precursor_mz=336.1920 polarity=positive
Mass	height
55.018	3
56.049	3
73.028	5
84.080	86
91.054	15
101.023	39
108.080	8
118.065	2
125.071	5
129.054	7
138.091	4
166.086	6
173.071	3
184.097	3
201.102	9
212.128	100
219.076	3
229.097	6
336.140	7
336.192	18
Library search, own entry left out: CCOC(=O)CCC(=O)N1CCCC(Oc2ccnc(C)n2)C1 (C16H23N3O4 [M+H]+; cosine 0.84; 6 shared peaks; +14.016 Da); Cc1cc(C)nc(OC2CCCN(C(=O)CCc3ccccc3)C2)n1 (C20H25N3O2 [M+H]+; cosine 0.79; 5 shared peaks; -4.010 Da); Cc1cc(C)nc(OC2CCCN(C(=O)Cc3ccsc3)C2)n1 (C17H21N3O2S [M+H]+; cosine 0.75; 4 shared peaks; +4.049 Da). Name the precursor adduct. [M+H]+. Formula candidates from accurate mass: C17H25N3O4 (+0.6 ppm), C10H25N9O2S (-1.4 ppm), C14H26FN3O5 (-2.8 ppm), C18H26FN3S (+4.7 ppm); 14 CHNOPSFCl formulas within 5 ppm. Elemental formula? C17H25N3O4. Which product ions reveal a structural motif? 84.080 = tetrahydropyridinium (piperidine type). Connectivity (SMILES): CCOC(=O)CCC(=O)N1CCCC(Oc2nc(C)cc(C)n2)C1. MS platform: Orbitrap ID-X. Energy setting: NCE 15/20/60 merged.
